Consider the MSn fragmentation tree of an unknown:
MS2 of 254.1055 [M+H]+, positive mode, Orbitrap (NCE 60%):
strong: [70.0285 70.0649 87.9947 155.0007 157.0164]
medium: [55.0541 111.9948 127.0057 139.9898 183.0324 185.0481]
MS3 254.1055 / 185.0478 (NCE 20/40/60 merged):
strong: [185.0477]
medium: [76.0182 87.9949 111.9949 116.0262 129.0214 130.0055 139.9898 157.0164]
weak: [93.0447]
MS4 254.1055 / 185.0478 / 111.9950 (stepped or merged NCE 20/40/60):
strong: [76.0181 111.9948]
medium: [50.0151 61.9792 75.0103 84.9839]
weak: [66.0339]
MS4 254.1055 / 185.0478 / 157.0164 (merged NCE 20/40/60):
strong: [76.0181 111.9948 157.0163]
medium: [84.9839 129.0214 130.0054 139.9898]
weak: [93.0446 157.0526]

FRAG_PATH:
C12H17ClN3O+, minus C4H7N gives C8H10ClN2O+, minus C3H7NO gives C5H3ClN+
C12H17ClN3O+, minus C4H7N gives C8H10ClN2O+, minus C2H4 gives C6H6ClN2O+
FORMULA	C12H16ClN3O
SMILES	CCNc1ncc(C(=O)N2CCCC2)cc1Cl
